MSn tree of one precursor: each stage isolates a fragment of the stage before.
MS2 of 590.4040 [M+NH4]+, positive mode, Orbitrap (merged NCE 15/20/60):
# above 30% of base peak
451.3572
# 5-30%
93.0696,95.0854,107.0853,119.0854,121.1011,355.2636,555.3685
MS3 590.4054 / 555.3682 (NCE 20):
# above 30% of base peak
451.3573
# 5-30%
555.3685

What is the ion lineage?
C34H56NO7+, minus H5NO gives C34H51O6+
Formula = C34H52O7
Class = Prenol lipids / Triterpenoids
Np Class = Terpenoids; Triterpenoids
Smiles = C12(C)CCC(OC(=O)CC(=O)O)C(C)(C)C1CCC1=C2CC(O)C2(C)C(C(C)CCC(=C)C(C)C(=O)O)CCC12C
Reported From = Piptoporus betulinus
